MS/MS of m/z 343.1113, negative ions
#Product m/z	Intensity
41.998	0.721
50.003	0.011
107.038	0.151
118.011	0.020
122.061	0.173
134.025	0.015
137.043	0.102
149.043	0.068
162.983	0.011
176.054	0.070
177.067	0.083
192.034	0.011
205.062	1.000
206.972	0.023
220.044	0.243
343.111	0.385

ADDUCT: [M-H]-
NEUTRAL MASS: 344.1195
FORMULA: C18H20N2O3S
PRECURSOR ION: C18H19N2O3S-
DIAGNOSTIC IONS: 41.998 = cyanate
GROUPS: amide, methoxy, benzene ring, thiophene
SMILES: COc1cccc(NC(=O)CNC(=O)c2cc3c(s2)CCCC3)c1
INSTRUMENT: Orbitrap ID-X, MSn scans merged into one pseudo-MS2
COLLISION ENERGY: NCE 20/30/40/60 merged
